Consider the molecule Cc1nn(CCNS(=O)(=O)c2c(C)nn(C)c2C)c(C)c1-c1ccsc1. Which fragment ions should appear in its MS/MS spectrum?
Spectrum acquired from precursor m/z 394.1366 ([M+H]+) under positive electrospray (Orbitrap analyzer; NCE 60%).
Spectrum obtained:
[220.0905,10] (C11H14N3S+), [191.0638,100] (C10H11N2S+), [173.0380,21] (C6H9N2O2S+), [150.0363,7], [125.0709,4], [111.0916,36] (C6H11N2+), [109.0106,18], [56.0495,26]
